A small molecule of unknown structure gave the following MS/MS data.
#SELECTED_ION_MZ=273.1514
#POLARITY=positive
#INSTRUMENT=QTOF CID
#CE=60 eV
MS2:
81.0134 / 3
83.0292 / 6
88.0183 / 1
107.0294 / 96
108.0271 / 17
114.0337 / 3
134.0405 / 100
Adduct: [M+H]+
Formula: C15H17FN4
Groups: secondary amine; nitrile; benzene ring; pyrazole; aryl fluoride
Smiles: Cc1cnn(CC(C)NCc2cc(C#N)ccc2F)c1
